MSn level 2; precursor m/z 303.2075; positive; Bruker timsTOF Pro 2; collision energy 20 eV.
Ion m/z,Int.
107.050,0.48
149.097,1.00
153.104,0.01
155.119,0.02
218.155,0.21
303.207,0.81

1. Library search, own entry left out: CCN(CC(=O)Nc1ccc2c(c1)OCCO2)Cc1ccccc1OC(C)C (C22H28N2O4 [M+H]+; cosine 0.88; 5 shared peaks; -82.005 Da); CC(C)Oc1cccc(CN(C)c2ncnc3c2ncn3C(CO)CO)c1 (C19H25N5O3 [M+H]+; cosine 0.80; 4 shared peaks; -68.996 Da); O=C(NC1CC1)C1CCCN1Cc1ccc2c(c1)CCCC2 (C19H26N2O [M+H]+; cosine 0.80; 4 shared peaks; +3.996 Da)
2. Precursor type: [M+H]+
3. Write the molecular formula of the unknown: C18H26N2O2
4. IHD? 7
5. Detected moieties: amide; tertiary amine; benzene ring; pyrrolidine
6. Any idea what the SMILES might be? CC(C)Oc1ccccc1CN1CCCC1C(=O)NC1CC1
